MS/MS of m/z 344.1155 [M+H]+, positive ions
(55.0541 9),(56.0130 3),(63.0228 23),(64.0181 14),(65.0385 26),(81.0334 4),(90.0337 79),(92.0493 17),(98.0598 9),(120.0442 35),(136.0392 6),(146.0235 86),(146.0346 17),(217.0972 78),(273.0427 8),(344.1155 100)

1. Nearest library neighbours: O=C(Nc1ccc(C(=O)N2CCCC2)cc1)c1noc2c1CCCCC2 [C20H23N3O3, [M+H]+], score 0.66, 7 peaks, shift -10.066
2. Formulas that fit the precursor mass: C14H16F3N5S (+1.1 ppm), C13H23F2NO3S2 (-1.5 ppm), C18H18ClN3O2 (-1.5 ppm), C16H22FNO2S2 (+1.8 ppm); 33 CHNOPSFCl formulas within 5 ppm
3. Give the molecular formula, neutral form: C18H18ClN3O2
4. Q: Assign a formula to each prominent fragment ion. 217.0972 C12H13N2O2+, 146.0235 C8H4NO2+, 120.0442 C7H6NO+, 92.0493 C6H6N+, 90.0337 C6H4N+
5. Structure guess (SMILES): O=C(Nc1ccc(C(=O)N2CCCC2)cc1)Nc1cccc(Cl)c1
6. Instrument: Orbitrap ID-X, MSn scans merged into one pseudo-MS2
7. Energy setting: merged NCE 20/40/45/60
